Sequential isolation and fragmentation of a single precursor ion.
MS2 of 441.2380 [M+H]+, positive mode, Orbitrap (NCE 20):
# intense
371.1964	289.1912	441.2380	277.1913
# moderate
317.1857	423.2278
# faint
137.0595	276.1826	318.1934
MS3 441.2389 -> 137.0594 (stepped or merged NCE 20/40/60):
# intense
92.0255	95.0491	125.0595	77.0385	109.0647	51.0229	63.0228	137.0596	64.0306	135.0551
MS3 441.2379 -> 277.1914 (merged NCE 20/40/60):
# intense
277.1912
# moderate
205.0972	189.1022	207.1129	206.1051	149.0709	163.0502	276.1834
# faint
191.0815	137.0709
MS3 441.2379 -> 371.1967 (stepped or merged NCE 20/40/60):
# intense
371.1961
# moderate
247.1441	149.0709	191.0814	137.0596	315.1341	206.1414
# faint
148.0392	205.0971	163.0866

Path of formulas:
C25H33N2O5+ -(C17H24N2O3)-> C8H9O2+
C25H33N2O5+ -(C9H8O3)-> C16H25N2O2+
C25H33N2O5+ -(C4H6O)-> C21H27N2O4+
Question: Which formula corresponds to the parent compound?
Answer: C25H32N2O5
Question: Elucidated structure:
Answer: COc1cccc(OCC(=O)Nc2ccc3c(c2)N(CCC(C)C)C(=O)C(C)(C)CO3)c1
